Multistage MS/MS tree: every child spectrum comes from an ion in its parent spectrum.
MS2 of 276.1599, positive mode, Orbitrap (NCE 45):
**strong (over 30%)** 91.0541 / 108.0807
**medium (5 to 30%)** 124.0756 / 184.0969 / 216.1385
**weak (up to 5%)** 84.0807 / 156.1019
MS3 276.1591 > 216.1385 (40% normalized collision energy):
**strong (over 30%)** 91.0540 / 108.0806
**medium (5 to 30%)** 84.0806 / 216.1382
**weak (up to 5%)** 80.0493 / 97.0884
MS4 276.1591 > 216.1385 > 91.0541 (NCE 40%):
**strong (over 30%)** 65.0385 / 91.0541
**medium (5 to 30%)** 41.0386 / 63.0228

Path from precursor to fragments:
C16H22NO3+ -(C2H4O2)-> C14H18NO+ -(C7H11NO)-> C7H7+
{"adduct": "[M+H]+", "formula": "C16H21NO3", "smiles": "c1(COC2CN3CCCC3(C(=O)OC)C2)ccccc1"}
